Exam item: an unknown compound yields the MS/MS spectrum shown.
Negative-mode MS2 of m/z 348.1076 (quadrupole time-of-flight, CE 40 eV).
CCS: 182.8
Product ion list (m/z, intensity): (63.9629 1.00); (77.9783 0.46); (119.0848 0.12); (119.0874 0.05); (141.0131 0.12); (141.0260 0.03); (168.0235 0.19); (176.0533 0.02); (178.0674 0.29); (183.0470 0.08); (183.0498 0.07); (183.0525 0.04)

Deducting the [M-H]- adduct from the precursor gives 348.1076 + 1.0073 = 349.1149 Da.
78 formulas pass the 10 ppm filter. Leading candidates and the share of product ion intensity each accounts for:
C18H20FNO3S +0.2 ppm, 100%
C15H21F2NO4S -3.0 ppm, 95%
C12H21FN5O2PS +3.2 ppm, 100%
C11H17F2N7O2S +4.7 ppm, 100%
C18H20FNO3S or C11H17F2N7O2S? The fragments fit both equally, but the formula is C18H20FNO3S (+0.2 ppm, RDBE 9).
My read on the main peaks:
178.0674 C10H9FNO-, loss of C8H10O2S
77.9783 CH2O2S-, loss of C17H17FNO
63.9629 O2S-, loss of C18H19FNO
Possible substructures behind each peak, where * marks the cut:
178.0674 *CC(=O)NCc1ccc(C)c(F)c1
Result: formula C18H20FNO3S, SMILES Cc1cccc(CS(=O)(=O)CC(=O)NCc2ccc(C)c(F)c2)c1
